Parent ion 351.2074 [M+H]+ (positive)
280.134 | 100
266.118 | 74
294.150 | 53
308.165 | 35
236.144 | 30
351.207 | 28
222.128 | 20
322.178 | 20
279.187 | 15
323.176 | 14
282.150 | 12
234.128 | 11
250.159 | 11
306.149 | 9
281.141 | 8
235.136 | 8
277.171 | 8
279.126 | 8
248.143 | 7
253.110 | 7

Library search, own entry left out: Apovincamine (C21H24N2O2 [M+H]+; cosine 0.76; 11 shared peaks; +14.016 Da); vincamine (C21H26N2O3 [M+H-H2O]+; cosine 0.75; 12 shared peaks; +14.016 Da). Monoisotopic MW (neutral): 350.1994. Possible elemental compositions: C14H28ClFN6O (+1.2 ppm), C13H28FN6O2P (+1.7 ppm), C22H26N2O2 (+2.0 ppm), C21H31ClO2 (-3.2 ppm); 17 CHNOPSFCl formulas within 5 ppm. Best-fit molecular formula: C22H26N2O2. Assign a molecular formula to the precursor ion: C22H27N2O2+. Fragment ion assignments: 308.165 C20H22NO2+; 294.150 C19H20NO2+; 280.134 C18H18NO2+; 266.118 C17H16NO2+; 236.144 C17H18N+. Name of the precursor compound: vinpocetine. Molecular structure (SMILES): CCOC(=O)C1=CC2(CC)CCCN3CCc4c(n1c1ccccc41)C32. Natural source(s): Catharanthus roseus. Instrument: Orbitrap ID-X. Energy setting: NCE 45.
